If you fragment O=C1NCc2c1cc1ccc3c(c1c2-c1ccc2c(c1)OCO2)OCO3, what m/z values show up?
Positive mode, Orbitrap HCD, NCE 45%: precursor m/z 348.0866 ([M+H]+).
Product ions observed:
strong (>30%): 217.0651 [C16H9O+] 219.0809 [C16H11O+] 245.0602 [C17H9O2+] 247.0758 [C17H11O2+] 273.0555 [C18H9O3+] 275.0711 [C18H11O3+] 301.0505 [C19H9O4+]
medium (5-30%): 189.0701 191.0857 246.0677 [C17H10O2+] 259.0758 [C18H11O2+] 304.0740 [C19H12O4+] 318.0769 [C19H12NO4+] 348.0874 [C20H14NO5+]
weak (<5%): 274.0632 [C18H10O3+] 290.0816 [C18H12NO3+]
